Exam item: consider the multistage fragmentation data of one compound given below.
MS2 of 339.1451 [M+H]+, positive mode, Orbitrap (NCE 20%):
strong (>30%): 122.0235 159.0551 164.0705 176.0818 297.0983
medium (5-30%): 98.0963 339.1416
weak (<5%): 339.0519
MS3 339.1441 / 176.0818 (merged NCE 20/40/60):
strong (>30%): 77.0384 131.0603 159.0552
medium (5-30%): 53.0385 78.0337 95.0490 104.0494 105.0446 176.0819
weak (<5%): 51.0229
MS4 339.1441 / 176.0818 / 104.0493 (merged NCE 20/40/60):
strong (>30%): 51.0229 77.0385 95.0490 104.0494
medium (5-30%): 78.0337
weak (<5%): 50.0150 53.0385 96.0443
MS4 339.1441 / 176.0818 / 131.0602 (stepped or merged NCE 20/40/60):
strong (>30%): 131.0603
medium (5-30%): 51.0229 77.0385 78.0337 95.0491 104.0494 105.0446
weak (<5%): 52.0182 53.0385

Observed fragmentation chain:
C18H19N4O3+, minus C9H9NO2 gives C9H10N3O+, minus C2H4N2O gives C7H6N+
C18H19N4O3+, minus C9H9NO2 gives C9H10N3O+, minus CH3NO gives C8H7N2+
formula: C18H18N4O3
smiles: CC(C)Oc1ccc(C(=O)NCc2nccnc2-c2ccco2)cn1
